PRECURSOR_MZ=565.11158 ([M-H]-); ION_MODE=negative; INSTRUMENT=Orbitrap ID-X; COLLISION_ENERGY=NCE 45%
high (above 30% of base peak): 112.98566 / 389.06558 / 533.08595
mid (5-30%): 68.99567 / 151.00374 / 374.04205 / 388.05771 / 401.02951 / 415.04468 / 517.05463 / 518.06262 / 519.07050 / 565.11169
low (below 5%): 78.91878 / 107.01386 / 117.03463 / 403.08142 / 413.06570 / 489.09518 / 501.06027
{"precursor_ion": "C32H21O10-", "neutral_losses": "CH4O (methanol) to 533.08595", "formula": "C32H22O10", "class": "Flavonoids / Biflavonoids and polyflavonoids", "smiles": "COc1cc(O)c2c(=O)cc(-c3ccc(OC)c(-c4c(O)cc(O)c5c(=O)cc(-c6ccc(O)cc6)oc45)c3)oc2c1", "name": "Ginkgetin"}
